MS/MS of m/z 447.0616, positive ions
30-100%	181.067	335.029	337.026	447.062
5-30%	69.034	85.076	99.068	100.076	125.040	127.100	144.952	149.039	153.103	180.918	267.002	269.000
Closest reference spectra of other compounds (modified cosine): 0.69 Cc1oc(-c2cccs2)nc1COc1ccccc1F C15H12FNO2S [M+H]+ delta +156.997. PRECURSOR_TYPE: [M+H]+. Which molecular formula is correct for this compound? C18H20ClFN2O4S2. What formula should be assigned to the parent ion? C18H21ClFN2O4S2+. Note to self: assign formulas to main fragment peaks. 335.029 C12H16ClN2O3S2+; 267.002 C8H12ClN2O2S2+; 181.067 C10H10FO2+; 100.076 C5H10NO+; 69.034 C4H5O+. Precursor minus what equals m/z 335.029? C6H5FO. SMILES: O=C(CCCOc1ccc(F)cc1)N1CCN(S(=O)(=O)c2ccc(Cl)s2)CC1. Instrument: Bruker timsTOF Pro 2. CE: stepped 20/40/60 eV. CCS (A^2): 200.9.
